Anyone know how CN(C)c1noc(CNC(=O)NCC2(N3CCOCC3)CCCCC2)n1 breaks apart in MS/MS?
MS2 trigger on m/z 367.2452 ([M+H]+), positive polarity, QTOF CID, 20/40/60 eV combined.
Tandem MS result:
367.2458 100 C17H31N6O3+
143.0936 51 C5H11N4O+
280.1779 35 C13H22N5O2+
88.0765 18 C4H10NO+
126.0671 15 C5H8N3O+
114.0671 11 C4H8N3O+
186.0996 10 C6H12N5O2+
95.0864 8 C7H11+
169.0726 4 C6H9N4O2+
87.0560 3 C3H7N2O+
71.0612 3 C3H7N2+
112.1127 3 C7H14N+
98.0718 3 C4H8N3+
86.0719 2 C3H8N3+
195.1135 2 C10H15N2O2+
